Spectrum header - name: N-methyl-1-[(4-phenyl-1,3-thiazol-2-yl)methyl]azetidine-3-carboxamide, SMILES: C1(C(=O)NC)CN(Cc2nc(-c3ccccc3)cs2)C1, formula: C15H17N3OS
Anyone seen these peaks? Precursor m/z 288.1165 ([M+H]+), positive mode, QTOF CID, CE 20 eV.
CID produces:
mass = [86.0604, 98.0608, 127.0873, 134.0181, 174.0380, 203.0645, 288.1176]
abundance = [2, 3, 100, 4, 37, 19, 88]
annotation = ["C4H8NO+", "C5H8NO+", "C6H11N2O+", "", "C10H8NS+", "C11H11N2S+", "C15H18N3OS+"]
Ion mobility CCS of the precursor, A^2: 235.9
